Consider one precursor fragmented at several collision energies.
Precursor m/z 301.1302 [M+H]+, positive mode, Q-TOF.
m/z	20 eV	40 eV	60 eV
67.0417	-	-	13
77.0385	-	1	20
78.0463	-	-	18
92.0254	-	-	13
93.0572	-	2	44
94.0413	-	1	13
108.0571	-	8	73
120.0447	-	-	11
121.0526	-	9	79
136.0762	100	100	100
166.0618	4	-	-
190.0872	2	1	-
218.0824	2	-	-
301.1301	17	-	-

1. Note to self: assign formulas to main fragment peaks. 136.0762 C8H10NO+; 121.0526 C5H5N4+; 120.0447 C7H6NO+; 108.0571 C5H6N3+; 94.0413 C4H4N3+; 93.0572 C6H7N+; 92.0254 C4H2N3+; 78.0463 C6H6+
2. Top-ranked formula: C15H16N4O3
3. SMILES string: COc1ccc(N2CC(C(=O)Nc3cn[nH]c3)CC2=O)cc1
4. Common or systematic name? 1-(4-methoxyphenyl)-5-oxo-N-(1H-pyrazol-4-yl)pyrrolidine-3-carboxamide
